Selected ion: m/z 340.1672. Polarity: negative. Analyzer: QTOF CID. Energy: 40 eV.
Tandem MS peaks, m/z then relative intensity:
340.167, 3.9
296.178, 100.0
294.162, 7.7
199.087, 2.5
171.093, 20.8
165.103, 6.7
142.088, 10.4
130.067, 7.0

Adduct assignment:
[M-H]-
Neutral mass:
341.1739
Formula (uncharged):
C19H23N3O3
Major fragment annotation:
296.178 C18H22N3O-; 294.162 C18H20N3O-; 171.093 C11H11N2-; 142.088 C7H12NO2-
Which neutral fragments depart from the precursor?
CO2 (carbon dioxide) to 296.178, CH2O2 (formic acid (or H2O + CO)) to 294.162
Give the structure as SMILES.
Cc1ccc(-c2cc(C(=O)N3CCC(C)(C(=O)O)CC3)n[nH]2)c(C)c1
